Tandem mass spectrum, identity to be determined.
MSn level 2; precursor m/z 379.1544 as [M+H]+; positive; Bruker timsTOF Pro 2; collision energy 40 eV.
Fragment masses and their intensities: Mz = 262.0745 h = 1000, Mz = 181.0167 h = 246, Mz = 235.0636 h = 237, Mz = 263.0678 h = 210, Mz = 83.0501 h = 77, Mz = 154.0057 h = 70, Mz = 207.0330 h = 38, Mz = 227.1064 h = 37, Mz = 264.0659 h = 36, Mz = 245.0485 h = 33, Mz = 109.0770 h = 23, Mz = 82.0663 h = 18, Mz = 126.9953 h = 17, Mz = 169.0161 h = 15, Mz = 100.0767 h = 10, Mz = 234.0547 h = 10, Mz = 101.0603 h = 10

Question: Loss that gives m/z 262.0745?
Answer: C5H11NO2
Question: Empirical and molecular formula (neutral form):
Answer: C18H23ClN4O3
Question: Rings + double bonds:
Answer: 9
Question: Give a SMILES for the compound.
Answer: CC(C)(CC(N)=O)NC(=O)C1CCN(c2noc3ccc(Cl)cc23)CC1
Question: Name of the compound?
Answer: 3-{[1-(5-chloro-1,2-benzoxazol-3-yl)piperidin-4-yl]formamido}-3-methylbutanamide
